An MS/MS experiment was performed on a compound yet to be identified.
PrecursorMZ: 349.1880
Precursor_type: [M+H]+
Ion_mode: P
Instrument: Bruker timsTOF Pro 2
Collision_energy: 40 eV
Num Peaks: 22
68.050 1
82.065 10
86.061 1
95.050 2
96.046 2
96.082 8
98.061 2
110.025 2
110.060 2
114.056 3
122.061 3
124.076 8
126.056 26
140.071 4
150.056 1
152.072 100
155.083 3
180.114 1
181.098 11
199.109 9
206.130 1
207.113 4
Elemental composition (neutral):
C17H24N4O4
Which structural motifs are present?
amide, lactam
2D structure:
CNC(=O)C1CC(=O)N(C2CN(C(=O)c3nc(C(C)C)oc3C)C2)C1
